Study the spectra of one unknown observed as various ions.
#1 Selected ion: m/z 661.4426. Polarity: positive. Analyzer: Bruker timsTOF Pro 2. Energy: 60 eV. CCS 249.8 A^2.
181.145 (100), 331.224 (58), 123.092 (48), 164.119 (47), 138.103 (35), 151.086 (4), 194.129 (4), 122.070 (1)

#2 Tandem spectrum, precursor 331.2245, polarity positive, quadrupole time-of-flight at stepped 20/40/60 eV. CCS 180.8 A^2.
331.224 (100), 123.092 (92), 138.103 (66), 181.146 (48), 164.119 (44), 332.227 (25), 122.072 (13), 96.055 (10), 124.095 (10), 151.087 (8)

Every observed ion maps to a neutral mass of 330.2177 from 661.4426 as [2M+H]+; 330.2172 from 331.2245 as [M+H]+.
Formula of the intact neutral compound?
C17H26N6O
Key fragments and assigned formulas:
from the [M+H]+ precursor, 181.146 C9H17N4+; 164.119 C9H14N3+; 138.103 C7H12N3+; 123.092 C7H11N2+; 122.072 C6H8N3+
Q: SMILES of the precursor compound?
n1(C)nc(C)c(CC(=O)NC(C)c2nnc3n2CCCCC3)c1C
